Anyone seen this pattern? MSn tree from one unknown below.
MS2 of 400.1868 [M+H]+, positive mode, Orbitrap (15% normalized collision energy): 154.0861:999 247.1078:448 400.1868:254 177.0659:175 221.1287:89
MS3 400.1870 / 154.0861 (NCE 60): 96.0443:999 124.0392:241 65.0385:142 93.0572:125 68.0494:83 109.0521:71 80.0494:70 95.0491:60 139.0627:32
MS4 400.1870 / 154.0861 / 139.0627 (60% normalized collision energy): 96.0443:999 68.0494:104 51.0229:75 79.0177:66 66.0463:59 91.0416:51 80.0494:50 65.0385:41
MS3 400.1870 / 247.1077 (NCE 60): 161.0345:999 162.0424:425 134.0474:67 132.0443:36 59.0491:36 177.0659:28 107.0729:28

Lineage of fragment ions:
C21H26N3O5+, minus C13H14N2O3 gives C8H12NO2+, minus CH3 gives C7H9NO2+
C21H26N3O5+, minus C8H11NO2 gives C13H15N2O3+
{"formula": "C21H25N3O5", "smiles": "O(C)c1c(NC(=O)Nc2ccc3c(c2)N(C)C(=O)C(C)(C)CO3)cccc1OC"}
